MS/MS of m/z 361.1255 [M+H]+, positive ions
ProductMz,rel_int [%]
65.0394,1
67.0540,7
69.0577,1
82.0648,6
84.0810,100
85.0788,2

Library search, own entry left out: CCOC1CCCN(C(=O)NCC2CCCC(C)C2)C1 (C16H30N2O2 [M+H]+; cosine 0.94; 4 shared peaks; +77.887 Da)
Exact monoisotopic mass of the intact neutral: 360.1177
Formulas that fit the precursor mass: C14H22FN4O2PS (-0.8 ppm), C15H24N2O4S2 (+1.3 ppm), C10H25ClN6O2S2 (+3.7 ppm), C14H23ClF2O6 (+8.6 ppm), C11H20N8O2S2 (+8.8 ppm); 105 CHNOPSFCl formulas within 10 ppm
Which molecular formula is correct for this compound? C15H24N2O4S2
Putative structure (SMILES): c1cc(S(=O)(=O)NC2CCN(C(C)(C)C)CC2)sc1C(=O)OC
Which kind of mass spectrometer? Bruker timsTOF Pro 2
Which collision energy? 60 eV
Collision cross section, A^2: 182.9
